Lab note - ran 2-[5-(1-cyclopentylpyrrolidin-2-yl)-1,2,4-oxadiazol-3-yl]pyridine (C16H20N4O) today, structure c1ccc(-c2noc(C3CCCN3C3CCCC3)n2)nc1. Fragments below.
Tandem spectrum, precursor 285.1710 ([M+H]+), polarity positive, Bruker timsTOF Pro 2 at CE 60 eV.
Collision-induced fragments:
69.0701 3 C5H9+
70.0653 100 C4H8N+
78.0340 34 C5H4N+
120.0560 7 C6H6N3+
138.1280 4 C9H16N+
Collision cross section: 169.6
